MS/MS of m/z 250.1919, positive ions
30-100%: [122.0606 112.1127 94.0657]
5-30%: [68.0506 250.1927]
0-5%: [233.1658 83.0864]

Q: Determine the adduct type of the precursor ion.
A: [M+H]+
Q: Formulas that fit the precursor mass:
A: C14H23N3O (+2.1 ppm), C11H24FN3O2 (-2.5 ppm), C12H28NO2P (-4.6 ppm), C13H28ClNO (-5.3 ppm), C7H20FN9 (+8.2 ppm)
Q: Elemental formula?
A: C14H23N3O
Q: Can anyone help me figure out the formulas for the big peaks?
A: 233.1658 C14H21N2O+; 122.0606 C7H8NO+; 112.1127 C7H14N+; 94.0657 C6H8N+; 68.0506 C4H6N+
Q: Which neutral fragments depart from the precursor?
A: H3N (ammonia) to 233.1658
Q: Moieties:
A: secondary amine
Q: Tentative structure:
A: CC1CCNCCC1NCc1cnc(C2CC2)o1
Q: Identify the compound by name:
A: N-[(2-cyclopropyl-1,3-oxazol-5-yl)methyl]-5-methylazepan-4-amine
Q: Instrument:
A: Bruker timsTOF Pro 2
Q: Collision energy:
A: stepped 20/40/60 eV
Q: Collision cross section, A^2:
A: 162.7
